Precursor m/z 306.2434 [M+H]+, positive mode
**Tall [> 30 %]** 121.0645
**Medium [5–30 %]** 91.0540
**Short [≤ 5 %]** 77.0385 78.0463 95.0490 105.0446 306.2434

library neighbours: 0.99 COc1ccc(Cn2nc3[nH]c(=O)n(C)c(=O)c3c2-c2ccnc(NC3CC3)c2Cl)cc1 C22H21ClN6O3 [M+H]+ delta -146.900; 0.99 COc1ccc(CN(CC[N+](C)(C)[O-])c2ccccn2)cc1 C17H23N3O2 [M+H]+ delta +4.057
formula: C19H31NO2
fragments: 121.0645 C8H9O+; 95.0490 C6H7O+; 91.0540 C7H7+
groups: methoxy; secondary amine; benzene ring
smiles: COc1ccc(CNC2CC(C(C)C)OC(C(C)C)C2)cc1
instrument: Orbitrap ID-X
collision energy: merged NCE 15/20/60
